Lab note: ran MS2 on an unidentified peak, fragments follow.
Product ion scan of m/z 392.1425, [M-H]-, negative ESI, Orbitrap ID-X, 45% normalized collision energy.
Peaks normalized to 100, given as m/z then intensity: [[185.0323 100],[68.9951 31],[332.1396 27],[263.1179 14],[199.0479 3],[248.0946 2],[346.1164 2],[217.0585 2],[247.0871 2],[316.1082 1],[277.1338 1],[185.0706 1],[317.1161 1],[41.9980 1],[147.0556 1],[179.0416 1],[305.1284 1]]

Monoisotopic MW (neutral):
393.1511
Ion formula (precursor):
C22H22N3O2S-
Write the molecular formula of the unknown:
C22H23N3O2S
In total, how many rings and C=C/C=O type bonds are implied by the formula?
13
What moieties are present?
amide, methoxy, aniline nitrogen, thioether, benzene ring, pyridine
Report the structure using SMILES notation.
COc1cccc(Nc2cc(C(=O)N3CCSCC3)nc3ccc(C)cc23)c1
Which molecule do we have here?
N-(3-METHOXYPHENYL)-6-METHYL-2-(THIOMORPHOLINE-4-CARBONYL)QUINOLIN-4-AMINE
